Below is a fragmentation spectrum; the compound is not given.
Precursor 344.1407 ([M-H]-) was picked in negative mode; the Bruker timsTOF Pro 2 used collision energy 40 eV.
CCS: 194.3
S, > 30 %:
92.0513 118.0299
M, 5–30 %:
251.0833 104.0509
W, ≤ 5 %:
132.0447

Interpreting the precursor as [M-H]- gives M = 344.1407 + 1.0073, i.e. 345.1480 Da.
formula_candidates=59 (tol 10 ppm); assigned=C21H19N3O2; error=+0.7 ppm; rdbe=14
Assign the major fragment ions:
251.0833 C15H11N2O2-, loss of C6H7N
118.0299 C7H4NO-, loss of C14H14N2O
104.0509 C7H6N-, loss of C14H12N2O2
92.0513 C6H6N-, loss of C15H12N2O2
Compound: O=C(Cc1cccnc1)Nc1cccc(C(=O)NCc2ccccc2)c1; Formula: C21H19N3O2
